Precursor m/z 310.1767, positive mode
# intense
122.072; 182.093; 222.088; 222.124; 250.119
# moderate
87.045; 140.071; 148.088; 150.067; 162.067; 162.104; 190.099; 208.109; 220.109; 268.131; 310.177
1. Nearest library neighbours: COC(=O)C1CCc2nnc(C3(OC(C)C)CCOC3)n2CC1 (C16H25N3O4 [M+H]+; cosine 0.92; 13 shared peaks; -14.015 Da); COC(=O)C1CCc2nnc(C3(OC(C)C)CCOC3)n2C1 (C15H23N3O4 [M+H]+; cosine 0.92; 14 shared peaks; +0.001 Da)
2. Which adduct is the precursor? [M+H]+
3. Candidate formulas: C15H23N3O4 (+1.8 ppm), C8H20F5N7 (-2.0 ppm), C13H20FN7O (-6.2 ppm), C15H24ClN5 (-8.4 ppm), C13H22F3N3O2 (+9.7 ppm); 21 CHNOPSFCl formulas within 10 ppm
4. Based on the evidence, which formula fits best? C15H23N3O4
5. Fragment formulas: 222.124 C11H16N3O2+; 222.088 C10H12N3O3+; 182.093 C8H12N3O2+
6. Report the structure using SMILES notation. COC(=O)C1CCn2c(nnc2C2(OC(C)C)CCOC2)C1
7. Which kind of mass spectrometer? Bruker timsTOF Pro 2
8. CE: 40 eV
9. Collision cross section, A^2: 169.6
